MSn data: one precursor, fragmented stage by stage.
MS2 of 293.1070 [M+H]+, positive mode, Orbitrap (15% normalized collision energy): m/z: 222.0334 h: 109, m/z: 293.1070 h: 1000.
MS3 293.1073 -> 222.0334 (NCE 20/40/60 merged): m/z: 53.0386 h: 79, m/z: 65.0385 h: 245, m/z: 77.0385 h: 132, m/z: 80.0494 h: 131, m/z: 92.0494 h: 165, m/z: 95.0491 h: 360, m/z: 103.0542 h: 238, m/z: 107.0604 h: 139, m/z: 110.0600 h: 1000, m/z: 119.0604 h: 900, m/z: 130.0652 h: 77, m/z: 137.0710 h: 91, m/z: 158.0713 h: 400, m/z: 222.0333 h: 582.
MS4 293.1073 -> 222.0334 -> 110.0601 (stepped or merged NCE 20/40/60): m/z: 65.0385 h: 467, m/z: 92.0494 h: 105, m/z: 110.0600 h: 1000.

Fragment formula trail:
C13H17N4O2S+ -(C4H9N)-> C9H8N3O2S+
- Formula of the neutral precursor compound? C13H16N4O2S
- SMILES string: n1cc(S(=O)(=O)NC2(C)CC2)cn1-c1cc(C)ccn1
